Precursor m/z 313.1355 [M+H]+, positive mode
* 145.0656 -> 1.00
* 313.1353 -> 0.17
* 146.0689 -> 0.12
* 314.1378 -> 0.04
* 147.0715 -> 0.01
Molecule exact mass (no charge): 312.1274. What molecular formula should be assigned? C18H17FN2O2. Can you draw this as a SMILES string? C12CC(C)(Oc3ccccc31)N(Cc1ccccc1F)C(=O)N2. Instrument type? Bruker timsTOF Pro 2. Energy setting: 20 eV. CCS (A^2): 164.8.
